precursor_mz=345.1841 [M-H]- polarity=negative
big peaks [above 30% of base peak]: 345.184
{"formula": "C17H23FN6O", "instrument": "Orbitrap ID-X", "collision_energy": "NCE 20%"}
